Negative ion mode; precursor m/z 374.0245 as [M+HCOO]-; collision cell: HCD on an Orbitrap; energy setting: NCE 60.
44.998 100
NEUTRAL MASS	329.0263
FORMULA	C13H16BrNO4
GROUPS	amide, alcohol, methoxy, benzene ring, pyrrolidine, aryl bromide
SMILES	c1c(OC)cc(Br)cc1C(=O)N1CC(O)CC1CO
